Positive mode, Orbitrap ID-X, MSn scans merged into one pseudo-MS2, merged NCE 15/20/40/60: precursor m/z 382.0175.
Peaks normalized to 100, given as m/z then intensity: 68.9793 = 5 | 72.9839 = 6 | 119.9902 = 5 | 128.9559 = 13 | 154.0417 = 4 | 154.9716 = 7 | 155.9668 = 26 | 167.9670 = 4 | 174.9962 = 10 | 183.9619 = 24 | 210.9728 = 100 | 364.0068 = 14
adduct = [M+H]+
fragments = 364.0068 C16H12Cl2N3OS+; 210.9728 C8H4ClN2OS+; 174.9962 C8H3N2OS+; 167.9670 C7H3ClNS+; 154.0417 C8H9ClN+
formula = C16H13Cl2N3O2S
rdbe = 11
smiles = O=C(NCC(O)c1cccc(Cl)c1)c1cn[nH]c1-c1ccc(Cl)s1
